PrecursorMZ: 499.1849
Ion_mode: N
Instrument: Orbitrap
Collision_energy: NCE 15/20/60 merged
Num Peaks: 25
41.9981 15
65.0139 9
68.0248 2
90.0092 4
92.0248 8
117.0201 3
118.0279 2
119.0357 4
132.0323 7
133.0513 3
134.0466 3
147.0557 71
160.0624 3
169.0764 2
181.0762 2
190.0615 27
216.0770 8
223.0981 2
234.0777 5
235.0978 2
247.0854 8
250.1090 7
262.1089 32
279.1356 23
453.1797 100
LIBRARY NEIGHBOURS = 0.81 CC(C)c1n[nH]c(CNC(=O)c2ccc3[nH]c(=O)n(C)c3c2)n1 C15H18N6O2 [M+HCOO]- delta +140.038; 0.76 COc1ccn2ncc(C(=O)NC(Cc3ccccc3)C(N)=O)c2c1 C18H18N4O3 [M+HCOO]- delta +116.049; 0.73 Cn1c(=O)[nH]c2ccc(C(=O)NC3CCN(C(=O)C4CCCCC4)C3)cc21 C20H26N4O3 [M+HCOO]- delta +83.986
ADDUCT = [M+HCOO]-
FORMULA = C24H22N8O2
SMILES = Cn1c(=O)[nH]c2ccc(C(=O)NCCC3CN(c4ncnc5[nH]ncc45)c4ccccc43)cc21
